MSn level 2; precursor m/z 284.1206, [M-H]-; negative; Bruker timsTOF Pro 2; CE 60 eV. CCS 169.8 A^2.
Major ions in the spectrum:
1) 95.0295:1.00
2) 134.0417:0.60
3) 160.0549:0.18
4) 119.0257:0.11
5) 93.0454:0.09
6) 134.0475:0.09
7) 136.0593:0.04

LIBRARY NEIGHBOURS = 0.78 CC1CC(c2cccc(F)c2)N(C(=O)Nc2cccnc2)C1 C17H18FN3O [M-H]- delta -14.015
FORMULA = C16H16FN3O
FRAGMENTS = 134.0475 C7H6N2O-; 134.0417 C8H5FN-; 119.0257 C6H3N2O-; 95.0295 C6H4F-; 93.0454 C5H5N2-
SMILES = O=C(Nc1cccnc1)N1CCCC1c1ccc(F)cc1
NAME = 2-(4-fluorophenyl)-N-(pyridin-3-yl)pyrrolidine-1-carboxamide
